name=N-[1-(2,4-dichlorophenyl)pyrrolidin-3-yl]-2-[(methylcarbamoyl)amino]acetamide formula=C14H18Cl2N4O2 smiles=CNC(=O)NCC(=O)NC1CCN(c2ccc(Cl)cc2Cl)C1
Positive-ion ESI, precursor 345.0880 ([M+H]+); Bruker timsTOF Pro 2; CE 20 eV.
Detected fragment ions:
Abundant [above 30% of base peak]:
288.067 [C12H16Cl2N3O+]
Less abundant [5-30%]:
129.103 [C6H13N2O+]; 231.046 [C10H13Cl2N2+]; 314.046 [C13H14Cl2N3O2+]; 345.088 [C14H19Cl2N4O2+]
Low abundance [below 5%]:
115.051 [C4H7N2O2+]; 127.087 [C6H11N2O+]; 214.019 [C10H10Cl2N+]
CCS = 178.2
